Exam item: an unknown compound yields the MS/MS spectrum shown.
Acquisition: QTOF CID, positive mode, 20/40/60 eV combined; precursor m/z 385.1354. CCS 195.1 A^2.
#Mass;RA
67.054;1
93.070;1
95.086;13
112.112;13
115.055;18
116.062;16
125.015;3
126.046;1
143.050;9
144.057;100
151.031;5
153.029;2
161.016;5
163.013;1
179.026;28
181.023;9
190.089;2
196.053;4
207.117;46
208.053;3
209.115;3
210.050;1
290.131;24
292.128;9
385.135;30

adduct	[M+H]+
neutral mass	384.1274
precursor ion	C18H26ClN2O3S+
fragments	290.131 C17H21ClNO+, 179.026 C10H8ClO+, 161.016 C10H6Cl+, 143.050 C10H7O+, 116.062 C9H8+, 115.055 C9H7+, 112.112 C7H14N+, 95.086 C7H11+
diagnostic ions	125.015 = chlorobenzyl
formula	C18H25ClN2O3S
rdbe	7
groups	amide; sulfonamide; benzene ring; aryl chloride
name	rac-(1R,2R)-2-(4-chlorophenyl)-N-[(2-methanesulfonamidocyclohexyl)methyl]cyclopropane-1-carboxamide
smiles	CS(=O)(=O)NC1CCCCC1CNC(=O)C1CC1c1ccc(Cl)cc1
